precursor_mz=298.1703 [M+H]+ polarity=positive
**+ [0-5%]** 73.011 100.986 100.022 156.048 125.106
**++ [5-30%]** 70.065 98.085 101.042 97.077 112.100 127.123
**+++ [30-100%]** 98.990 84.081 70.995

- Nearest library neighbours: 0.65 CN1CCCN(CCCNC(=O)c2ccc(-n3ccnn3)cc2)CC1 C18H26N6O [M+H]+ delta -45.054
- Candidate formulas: C13H23N5OS (+2.3 ppm), C12H25ClFN3O2 (+3.7 ppm), C10H27N5OS2 (-9.0 ppm); 19 CHNOPSFCl formulas within 10 ppm
- Formula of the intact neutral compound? C13H23N5OS
- Formula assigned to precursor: C13H24N5OS+
- What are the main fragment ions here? 98.085 C5H10N2+; 84.081 C5H10N+; 70.065 C4H8N+
- What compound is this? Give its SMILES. CCN1CCN(CCCNC(=O)c2snnc2C)CC1
- Compound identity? N-[3-(4-ethylpiperazin-1-yl)propyl]-4-methyl-1,2,3-thiadiazole-5-carboxamide
- Which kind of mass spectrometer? Bruker timsTOF Pro 2
- Collision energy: 60 eV
- Collision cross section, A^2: 171.7
